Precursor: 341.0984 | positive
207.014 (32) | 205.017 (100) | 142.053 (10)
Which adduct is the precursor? [M+H]+. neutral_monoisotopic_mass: 340.0902. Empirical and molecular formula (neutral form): C15H15ClF2N4O. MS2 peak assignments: 205.017 C10H6ClN2O+. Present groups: amide; secondary amine; benzene ring; piperazine; pyrazole; aryl chloride. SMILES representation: O=C(c1ccn(-c2ccccc2Cl)n1)N1CCNCC1C(F)F. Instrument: Bruker timsTOF Pro 2. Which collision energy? 40 eV. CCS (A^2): 173.9.
